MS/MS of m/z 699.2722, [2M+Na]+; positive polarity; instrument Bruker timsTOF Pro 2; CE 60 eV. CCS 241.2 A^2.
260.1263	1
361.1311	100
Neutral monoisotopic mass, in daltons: 338.1413. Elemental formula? C15H22N4O3S.
